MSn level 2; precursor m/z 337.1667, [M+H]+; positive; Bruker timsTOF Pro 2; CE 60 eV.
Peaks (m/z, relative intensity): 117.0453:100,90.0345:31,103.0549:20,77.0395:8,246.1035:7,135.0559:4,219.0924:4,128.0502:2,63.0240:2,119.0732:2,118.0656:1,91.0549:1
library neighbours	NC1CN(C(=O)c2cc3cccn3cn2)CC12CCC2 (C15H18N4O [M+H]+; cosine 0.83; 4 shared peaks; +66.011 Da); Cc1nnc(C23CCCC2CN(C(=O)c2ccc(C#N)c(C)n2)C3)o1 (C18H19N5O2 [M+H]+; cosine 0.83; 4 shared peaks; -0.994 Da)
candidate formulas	C19H20N4O2 (+2.4 ppm), C14H21ClN8 (+4.9 ppm), C10H23F3N4O5 (-7.8 ppm); 43 CHNOPSFCl formulas within 10 ppm
formula	C19H20N4O2
diagnostic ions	77.0395 = phenyl
groups	amide, nitrile, benzene ring, pyridine
smiles	Cc1nc(C(=O)NC(Cc2ccccc2)C(=O)N(C)C)ccc1C#N
